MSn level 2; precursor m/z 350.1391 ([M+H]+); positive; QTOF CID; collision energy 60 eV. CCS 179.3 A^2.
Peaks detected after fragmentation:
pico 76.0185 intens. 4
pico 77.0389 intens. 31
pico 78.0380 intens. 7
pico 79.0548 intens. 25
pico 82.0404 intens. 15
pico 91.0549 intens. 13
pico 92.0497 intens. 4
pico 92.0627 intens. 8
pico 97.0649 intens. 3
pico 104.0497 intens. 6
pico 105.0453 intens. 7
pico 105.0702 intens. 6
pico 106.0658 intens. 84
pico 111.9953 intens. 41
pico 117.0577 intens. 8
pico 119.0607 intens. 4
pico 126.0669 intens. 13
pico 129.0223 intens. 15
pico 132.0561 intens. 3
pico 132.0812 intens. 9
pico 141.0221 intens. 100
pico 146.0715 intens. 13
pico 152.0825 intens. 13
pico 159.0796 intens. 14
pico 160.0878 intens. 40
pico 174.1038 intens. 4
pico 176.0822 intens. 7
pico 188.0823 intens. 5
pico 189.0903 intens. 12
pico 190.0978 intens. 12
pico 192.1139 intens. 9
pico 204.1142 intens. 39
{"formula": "C16H20ClN5O2", "smiles": "O1CCn2c(nnc2C2CC(O)C(CNc3ncccc3Cl)C2)C1"}
